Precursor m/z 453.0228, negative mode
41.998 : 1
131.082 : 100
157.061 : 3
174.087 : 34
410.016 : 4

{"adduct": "[M-H]-", "formula": "C17H19BrN4O4S", "fragments": "410.016 C16H17BrN3O3S-; 174.087 C6H12N3O3-; 131.082 C5H11N2O2-", "smiles": "NC(=O)NCCCC(NC(=O)Cc1csc(-c2cccc(Br)c2)n1)C(=O)O", "instrument": "Orbitrap ID-X", "collision_energy": "30% (normalized)"}
